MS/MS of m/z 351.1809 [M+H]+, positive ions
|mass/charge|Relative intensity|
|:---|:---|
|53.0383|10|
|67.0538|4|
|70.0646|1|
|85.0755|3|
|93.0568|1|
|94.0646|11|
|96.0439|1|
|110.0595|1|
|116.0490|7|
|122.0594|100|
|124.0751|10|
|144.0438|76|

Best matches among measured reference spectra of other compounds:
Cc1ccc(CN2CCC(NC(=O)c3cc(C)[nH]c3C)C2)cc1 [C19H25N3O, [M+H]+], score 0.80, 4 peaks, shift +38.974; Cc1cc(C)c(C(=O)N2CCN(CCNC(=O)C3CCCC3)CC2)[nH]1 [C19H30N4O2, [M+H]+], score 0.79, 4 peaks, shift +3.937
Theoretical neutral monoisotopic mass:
350.1743
What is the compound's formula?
C20H22N4O2
MS2 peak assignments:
144.0438 C9H6NO+, 124.0751 C7H10NO+, 122.0594 C7H8NO+, 94.0646 C6H8N+, 53.0383 C4H5+
Which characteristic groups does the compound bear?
amide; methoxy; tertiary amine; benzene ring; pyridine; indole; piperazine
Give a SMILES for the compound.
COc1ccc(CN2CCN(C(=O)c3c[nH]c4ccccc34)CC2)cn1
Known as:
3-{4-[(6-METHOXYPYRIDIN-3-YL)METHYL]PIPERAZINE-1-CARBONYL}-1H-INDOLE
Which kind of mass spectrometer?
Orbitrap ID-X
Energy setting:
60% (normalized)
